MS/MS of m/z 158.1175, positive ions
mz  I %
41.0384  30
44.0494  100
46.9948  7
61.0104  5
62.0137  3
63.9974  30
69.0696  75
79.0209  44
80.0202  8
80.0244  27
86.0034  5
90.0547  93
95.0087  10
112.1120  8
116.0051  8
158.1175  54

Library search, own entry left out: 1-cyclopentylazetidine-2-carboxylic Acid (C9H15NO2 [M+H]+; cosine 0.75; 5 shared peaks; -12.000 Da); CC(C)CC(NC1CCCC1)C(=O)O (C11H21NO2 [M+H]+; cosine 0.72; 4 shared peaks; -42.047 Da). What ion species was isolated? [M+H]+. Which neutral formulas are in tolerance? C8H15NO2 (-0.4 ppm). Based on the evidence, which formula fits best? C8H15NO2. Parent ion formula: C8H16NO2+. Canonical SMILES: CC(NC1CCCC1)C(=O)O. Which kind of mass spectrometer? Orbitrap ID-X, MSn scans merged into one pseudo-MS2. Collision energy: merged NCE 20/30/40/60.
